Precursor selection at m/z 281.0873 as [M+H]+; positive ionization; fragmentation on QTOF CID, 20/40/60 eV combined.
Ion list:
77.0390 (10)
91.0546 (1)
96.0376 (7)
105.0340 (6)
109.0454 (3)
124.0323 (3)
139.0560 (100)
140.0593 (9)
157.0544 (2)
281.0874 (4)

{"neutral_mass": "280.0794", "fragments": "139.0560 C8H8FO+, 96.0376 C6H5F+, 77.0390 C6H5+", "formula": "C12H13FN4OS", "groups": "methoxy; thioether; benzene ring; pyrimidine; aryl fluoride", "smiles": "COc1ccc(CSc2nc(N)cc(N)n2)cc1F", "name": "2-{[(3-fluoro-4-methoxyphenyl)methyl]sulfanyl}pyrimidine-4,6-diamine"}
